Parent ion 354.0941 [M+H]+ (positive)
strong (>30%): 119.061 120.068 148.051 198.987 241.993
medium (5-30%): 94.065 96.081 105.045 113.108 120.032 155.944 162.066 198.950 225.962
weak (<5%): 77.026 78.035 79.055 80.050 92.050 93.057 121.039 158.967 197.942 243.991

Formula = C14H20BrN5O
Fragments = 241.993 C8H9BrN3O+; 120.068 C7H8N2+; 119.061 C7H7N2+
Smiles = CN(C)c1cc(NC(=O)N2CC3CCC2CN3)ncc1Br
Instrument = Bruker timsTOF Pro 2
Collision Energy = 60 eV
Ccs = 179.0
